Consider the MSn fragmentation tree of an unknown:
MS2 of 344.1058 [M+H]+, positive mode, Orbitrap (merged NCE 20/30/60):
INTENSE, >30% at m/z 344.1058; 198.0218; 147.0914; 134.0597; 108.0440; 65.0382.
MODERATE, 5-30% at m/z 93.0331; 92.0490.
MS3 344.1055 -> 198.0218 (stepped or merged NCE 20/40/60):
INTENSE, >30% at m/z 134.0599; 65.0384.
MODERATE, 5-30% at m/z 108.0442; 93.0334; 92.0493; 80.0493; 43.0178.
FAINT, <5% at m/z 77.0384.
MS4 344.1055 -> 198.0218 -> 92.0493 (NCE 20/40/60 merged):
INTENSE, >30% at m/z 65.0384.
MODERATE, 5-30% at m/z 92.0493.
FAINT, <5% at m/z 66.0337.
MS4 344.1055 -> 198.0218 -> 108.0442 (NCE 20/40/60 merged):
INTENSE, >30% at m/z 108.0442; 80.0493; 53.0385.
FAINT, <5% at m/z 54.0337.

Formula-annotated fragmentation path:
C17H18N3O3S+ -(C9H10N2)-> C8H8NO3S+ -(C2H2O3S)-> C6H6N+
1. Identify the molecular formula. C17H17N3O3S
2. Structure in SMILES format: c1(NC(C)=O)ccc(S(=O)(=O)n2cnc3cc(C)c(C)cc32)cc1
